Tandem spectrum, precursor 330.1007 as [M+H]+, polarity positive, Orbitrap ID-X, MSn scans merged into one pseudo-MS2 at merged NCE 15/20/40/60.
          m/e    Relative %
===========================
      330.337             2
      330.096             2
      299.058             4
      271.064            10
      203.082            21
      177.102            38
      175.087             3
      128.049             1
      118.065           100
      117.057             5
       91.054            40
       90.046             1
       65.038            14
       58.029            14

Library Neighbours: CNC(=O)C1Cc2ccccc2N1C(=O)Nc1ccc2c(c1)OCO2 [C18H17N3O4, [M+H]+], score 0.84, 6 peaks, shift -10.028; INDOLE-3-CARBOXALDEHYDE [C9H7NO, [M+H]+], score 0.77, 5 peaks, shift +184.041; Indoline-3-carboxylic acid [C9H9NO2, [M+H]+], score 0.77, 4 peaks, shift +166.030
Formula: C17H16ClN3O2
Precursor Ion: C17H17ClN3O2+
Neutral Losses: CH5N (methylamine) to 299.058
Groups: amide; urea; benzene ring; aryl chloride
Smiles: CNC(=O)C1Cc2ccccc2N1C(=O)Nc1ccccc1Cl
